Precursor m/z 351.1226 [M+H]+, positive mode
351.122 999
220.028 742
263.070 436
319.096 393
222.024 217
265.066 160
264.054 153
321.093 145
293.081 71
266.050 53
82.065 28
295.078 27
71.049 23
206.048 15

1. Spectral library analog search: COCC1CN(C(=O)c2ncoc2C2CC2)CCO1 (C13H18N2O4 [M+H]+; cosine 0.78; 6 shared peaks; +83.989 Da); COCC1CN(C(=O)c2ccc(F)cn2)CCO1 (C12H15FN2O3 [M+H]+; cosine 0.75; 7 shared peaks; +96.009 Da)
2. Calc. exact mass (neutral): 350.1146
3. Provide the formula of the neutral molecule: C16H19ClN4O3
4. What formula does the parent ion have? C16H20ClN4O3+
5. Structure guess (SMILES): COCC1CN(C(=O)c2nn(-c3cccc(Cl)c3)nc2C)CCO1
6. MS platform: Bruker timsTOF Pro 2
7. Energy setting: 20 eV
8. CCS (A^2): 182.9
